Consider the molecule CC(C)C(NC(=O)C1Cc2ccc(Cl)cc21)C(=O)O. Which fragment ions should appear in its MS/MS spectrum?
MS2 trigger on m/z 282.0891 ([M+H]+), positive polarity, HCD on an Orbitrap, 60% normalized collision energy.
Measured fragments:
137.0158 999
102.0467 511
72.0809 447
55.0544 229
129.0453 99
119.0496 72
91.0545 59
180.0219 56
101.0389 38
139.0315 36
